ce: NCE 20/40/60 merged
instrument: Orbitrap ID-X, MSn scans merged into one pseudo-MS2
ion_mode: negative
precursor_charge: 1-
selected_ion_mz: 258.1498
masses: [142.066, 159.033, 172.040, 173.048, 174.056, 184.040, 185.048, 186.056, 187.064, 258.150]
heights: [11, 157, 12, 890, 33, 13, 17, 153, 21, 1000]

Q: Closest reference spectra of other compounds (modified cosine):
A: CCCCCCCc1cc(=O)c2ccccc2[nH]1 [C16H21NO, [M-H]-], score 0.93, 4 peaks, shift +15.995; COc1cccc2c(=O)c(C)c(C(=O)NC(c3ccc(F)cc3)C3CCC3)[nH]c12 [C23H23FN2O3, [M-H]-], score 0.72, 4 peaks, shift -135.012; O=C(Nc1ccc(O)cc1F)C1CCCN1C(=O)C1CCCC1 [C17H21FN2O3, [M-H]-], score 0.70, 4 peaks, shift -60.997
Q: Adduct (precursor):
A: [M-H]-
Q: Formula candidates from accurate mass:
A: C16H21NO2 (-0.6 ppm), C11H22ClN5 (+2.7 ppm), C11H21F4NO (+4.4 ppm), C13H22FNO3 (-5.0 ppm); 6 CHNOPSFCl formulas within 5 ppm
Q: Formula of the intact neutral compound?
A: C16H21NO2
Q: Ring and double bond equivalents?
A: 7
Q: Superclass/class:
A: Organoheterocyclic compounds > Quinolines and derivatives
Q: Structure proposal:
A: CCCCCCCc1[nH]c2ccccc2c(=O)c1O
Q: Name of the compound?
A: 2-HEPTYL-3-HYDROXY-4-QUINOLONE
